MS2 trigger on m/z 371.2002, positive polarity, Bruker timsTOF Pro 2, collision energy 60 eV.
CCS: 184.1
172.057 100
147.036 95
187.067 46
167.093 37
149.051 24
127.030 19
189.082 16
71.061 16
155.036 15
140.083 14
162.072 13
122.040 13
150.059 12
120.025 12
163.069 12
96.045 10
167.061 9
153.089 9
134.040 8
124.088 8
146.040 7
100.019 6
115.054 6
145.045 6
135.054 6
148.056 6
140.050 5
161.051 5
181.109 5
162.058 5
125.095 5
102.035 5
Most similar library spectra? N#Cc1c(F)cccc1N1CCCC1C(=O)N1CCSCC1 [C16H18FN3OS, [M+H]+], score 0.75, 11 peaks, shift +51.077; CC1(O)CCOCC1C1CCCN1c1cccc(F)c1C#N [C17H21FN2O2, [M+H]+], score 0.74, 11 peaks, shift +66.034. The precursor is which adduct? [M+H]+. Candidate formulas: C19H23FN6O (+3.2 ppm), C16H35O5PS (-3.7 ppm), C14H23F5N6 (+6.7 ppm); 59 CHNOPSFCl formulas within 10 ppm. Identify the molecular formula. C19H23FN6O. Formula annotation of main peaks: 187.067 C11H8FN2+, 172.057 C11H7FN+, 167.093 C7H11N4O+, 149.051 C8H6FN2+, 147.036 C8H4FN2+. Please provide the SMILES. CN(C)c1nc(CN(C)C2CCN(c3cccc(F)c3C#N)C2)cc(=O)[nH]1.
